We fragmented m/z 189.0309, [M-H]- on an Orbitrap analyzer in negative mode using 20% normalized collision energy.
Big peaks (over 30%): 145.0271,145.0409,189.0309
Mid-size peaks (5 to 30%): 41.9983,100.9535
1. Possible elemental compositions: C9H6N2O3 (+1.8 ppm), C7H8F2N2S (+2.9 ppm), C4H9F3N2OS (-3.1 ppm), C6H7FN2O4 (-4.3 ppm), C6H10ClF3O (+5.0 ppm)
2. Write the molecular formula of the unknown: C9H6N2O3
3. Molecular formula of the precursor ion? C9H5N2O3-
4. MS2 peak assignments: 145.0409 C8H5N2O-
5. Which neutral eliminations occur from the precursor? CO2 (carbon dioxide) to 145.0409
6. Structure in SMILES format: O=C(O)c1ccc(-c2ncno2)cc1
